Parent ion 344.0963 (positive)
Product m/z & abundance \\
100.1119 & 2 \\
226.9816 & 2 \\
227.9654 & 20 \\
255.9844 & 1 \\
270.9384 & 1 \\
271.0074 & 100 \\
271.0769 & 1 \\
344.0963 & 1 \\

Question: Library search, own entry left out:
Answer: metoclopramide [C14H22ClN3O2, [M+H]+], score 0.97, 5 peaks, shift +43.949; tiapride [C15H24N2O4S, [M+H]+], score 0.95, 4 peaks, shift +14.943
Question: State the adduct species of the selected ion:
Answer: [M+H]+
Question: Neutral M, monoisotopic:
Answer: 343.0895
Question: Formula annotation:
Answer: C14H22BrN3O2
Question: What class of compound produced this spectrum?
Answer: Phenol ethers / Aminophenyl ethers
Question: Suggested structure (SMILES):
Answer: CCN(CC)CCNC(=O)c1cc(Br)c(N)cc1OC
Question: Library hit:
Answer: bromopride
Question: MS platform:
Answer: Orbitrap ID-X
Question: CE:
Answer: NCE 30%
